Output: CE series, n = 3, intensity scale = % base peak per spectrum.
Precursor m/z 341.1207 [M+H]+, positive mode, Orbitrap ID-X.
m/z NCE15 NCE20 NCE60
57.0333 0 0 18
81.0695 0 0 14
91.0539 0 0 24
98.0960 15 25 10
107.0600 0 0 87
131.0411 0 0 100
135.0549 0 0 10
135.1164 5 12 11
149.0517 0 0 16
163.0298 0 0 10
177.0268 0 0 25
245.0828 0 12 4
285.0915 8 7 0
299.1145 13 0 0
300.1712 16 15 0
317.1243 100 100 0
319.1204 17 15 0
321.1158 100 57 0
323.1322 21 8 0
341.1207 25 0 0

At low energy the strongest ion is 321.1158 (C15H15F2N4O2+), but at high energy 131.0411 (C5H5F2N2+) outgrows it.
- Key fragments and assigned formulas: 321.1158 C15H15F2N4O2+, 245.0828 C12H10FN4O+, 177.0268 C6H4F3N2O+, 135.0549 C7H7N2O+, 131.0411 C5H5F2N2+, 107.0600 C6H7N2+, 57.0333 C3H5O+
- Determine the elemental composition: C15H15F3N4O2
- Structure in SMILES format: Cn1nc(C(F)(F)F)cc1C(=O)Nc1ccc(NC(=O)CC)cc1
